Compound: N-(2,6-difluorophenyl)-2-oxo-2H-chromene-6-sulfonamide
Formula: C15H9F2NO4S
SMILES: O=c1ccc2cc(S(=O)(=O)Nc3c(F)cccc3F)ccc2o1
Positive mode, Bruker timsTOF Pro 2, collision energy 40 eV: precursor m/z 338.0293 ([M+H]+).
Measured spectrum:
146.037,100 C9H6O2+; 129.039,41; 118.042,6 C8H6O+; 102.046,5 C8H6+; 89.039,3; 109.032,3
CCS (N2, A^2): 172.3
